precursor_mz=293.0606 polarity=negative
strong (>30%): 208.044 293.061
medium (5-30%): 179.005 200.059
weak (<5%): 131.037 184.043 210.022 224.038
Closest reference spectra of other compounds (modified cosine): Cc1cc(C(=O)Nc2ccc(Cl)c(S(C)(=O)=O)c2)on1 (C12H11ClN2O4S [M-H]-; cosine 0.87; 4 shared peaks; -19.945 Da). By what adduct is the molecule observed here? [M-H]-. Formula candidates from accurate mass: C13H14N2O4S (+1.5 ppm), C5H14Cl2F2N8 (-2.6 ppm), C10H12F2N2O6 (+5.2 ppm), C13H14F4OS (-7.7 ppm); 58 CHNOPSFCl formulas within 10 ppm. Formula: C13H14N2O4S. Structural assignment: CCS(=O)(=O)c1ccc(NC(=O)c2cc(C)no2)cc1. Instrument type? Bruker timsTOF Pro 2. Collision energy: 20 eV. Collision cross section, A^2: 169.3.
